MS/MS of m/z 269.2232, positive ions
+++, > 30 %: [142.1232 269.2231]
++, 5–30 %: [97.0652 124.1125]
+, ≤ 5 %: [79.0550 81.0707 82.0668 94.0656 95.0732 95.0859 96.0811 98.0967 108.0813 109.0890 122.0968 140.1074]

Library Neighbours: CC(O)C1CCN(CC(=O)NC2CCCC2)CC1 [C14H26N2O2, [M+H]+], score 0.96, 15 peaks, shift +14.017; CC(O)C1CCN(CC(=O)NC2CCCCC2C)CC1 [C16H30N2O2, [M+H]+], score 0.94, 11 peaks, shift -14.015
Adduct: [M+H]+
Formula: C15H28N2O2
Smiles: CC(O)C1CCN(CC(=O)N2CCCCCC2)CC1
Instrument: Bruker timsTOF Pro 2
Collision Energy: stepped 20/40/60 eV
Ccs: 168.5
